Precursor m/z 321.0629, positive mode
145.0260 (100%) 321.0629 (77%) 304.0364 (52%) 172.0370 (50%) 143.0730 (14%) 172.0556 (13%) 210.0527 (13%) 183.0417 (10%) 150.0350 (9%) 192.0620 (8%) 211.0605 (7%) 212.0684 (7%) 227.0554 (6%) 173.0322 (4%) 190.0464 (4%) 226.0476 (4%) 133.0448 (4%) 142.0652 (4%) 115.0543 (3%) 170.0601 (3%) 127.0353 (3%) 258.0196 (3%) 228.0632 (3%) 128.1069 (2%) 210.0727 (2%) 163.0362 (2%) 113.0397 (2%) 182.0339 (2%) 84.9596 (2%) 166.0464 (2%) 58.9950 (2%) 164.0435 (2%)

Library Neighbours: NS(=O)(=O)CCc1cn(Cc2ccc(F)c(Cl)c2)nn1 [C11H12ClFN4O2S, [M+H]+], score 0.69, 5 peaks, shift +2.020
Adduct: [M+H]+
Formula: C11H11F3N4O2S
Precursor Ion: C11H12F3N4O2S+
Neutral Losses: H3N (ammonia) to 304.0364
Rdbe: 7
Groups: sulfonamide, benzene ring, trifluoromethyl
Smiles: NS(=O)(=O)CCc1cn(-c2ccccc2C(F)(F)F)nn1
Instrument: Orbitrap ID-X, MSn scans merged into one pseudo-MS2
Collision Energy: stepped or merged NCE 15/20/30/40/60
